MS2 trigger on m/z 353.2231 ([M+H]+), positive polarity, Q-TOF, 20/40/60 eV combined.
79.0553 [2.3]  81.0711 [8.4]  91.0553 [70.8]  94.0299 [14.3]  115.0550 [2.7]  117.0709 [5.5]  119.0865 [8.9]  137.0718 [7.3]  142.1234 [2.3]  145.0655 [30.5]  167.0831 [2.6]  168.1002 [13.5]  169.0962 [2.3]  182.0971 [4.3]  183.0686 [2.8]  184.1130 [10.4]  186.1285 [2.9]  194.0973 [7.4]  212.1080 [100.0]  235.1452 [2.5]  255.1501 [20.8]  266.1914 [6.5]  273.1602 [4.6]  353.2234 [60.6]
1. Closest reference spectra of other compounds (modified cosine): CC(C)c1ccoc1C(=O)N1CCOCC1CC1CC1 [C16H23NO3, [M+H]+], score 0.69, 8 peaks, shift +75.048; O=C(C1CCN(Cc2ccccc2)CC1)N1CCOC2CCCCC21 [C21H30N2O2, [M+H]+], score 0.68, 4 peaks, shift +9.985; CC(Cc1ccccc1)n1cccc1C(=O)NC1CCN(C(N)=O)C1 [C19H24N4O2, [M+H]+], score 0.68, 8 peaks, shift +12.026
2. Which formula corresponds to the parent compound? C22H28N2O2
3. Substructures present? amide; benzene ring; morpholine
4. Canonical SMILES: CC(Cc1ccccc1)n1cccc1C(=O)N1CCOCC12CCCC2
